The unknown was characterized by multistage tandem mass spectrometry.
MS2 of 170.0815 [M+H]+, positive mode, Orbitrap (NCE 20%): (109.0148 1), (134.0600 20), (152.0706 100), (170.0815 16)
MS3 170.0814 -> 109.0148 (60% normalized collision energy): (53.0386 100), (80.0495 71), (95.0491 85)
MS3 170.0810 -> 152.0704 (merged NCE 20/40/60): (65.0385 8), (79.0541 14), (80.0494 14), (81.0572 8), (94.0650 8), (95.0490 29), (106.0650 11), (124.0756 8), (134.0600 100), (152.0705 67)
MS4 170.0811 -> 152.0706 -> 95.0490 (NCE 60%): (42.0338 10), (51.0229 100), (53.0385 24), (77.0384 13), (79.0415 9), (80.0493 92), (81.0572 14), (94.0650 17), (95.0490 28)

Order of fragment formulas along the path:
C8H12NO3+ -(H2O)-> C8H10NO2+ -(C2H3NO)-> C6H7O+
Which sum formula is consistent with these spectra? C8H11NO3. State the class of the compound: Pyridoxines. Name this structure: pyridoxine. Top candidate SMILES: Cc1ncc(CO)c(CO)c1O.
